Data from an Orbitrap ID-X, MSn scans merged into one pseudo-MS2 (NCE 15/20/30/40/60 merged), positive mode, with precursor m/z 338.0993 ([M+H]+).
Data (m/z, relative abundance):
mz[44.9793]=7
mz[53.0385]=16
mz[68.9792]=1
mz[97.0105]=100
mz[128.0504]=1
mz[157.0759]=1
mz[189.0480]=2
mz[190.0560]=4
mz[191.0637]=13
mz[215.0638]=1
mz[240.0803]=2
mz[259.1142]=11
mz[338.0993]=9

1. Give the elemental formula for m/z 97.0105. C5H5S+
2. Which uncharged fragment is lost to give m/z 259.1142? CH3O2S
3. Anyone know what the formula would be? C15H19N3O2S2
4. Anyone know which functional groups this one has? sulfone, tertiary amine, pyridine, piperazine, thiophene
5. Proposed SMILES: CS(=O)(=O)c1ccc(N2CCN(Cc3cccs3)CC2)nc1
